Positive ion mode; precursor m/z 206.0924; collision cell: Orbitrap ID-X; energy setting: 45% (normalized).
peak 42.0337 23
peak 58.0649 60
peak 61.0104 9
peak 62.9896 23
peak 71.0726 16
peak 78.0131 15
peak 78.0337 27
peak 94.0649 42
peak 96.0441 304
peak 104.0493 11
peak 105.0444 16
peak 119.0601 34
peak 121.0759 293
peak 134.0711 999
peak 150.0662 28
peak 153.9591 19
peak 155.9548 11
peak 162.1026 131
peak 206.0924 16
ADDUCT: [M+NH4]+
NEUTRAL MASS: 188.0586
FORMULA: C10H8N2O2
SMILES: O=C(O)c1ccc(-c2cnc[nH]2)cc1
NAME: 4-(1H-Imidazol-4-yl)benzoic Acid
